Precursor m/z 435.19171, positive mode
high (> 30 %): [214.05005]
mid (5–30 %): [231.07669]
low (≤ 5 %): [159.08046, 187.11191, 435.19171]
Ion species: [M+H]+. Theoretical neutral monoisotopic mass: 434.1842. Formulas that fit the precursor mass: C16H28FN6O5P (+0.3 ppm), C15H30ClF3N6OS (+0.4 ppm), C25H26N2O5 (+0.6 ppm), C18H29ClF2N6S (+3.1 ppm), C19H28F2N2O7 (-4.7 ppm); 88 CHNOPSFCl formulas within 5 ppm. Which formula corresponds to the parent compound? C25H26N2O5. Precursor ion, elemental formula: C25H27N2O5+. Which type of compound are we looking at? Benzenoids > Benzene and substituted derivatives > Anilides. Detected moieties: amide; methoxy; benzene ring; furan. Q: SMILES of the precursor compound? COc1ccc(C2(CNC(=O)c3ccc(NC(=O)c4ccco4)cc3)CCOCC2)cc1. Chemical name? JW 55. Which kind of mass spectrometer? Orbitrap ID-X. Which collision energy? 20% (normalized).
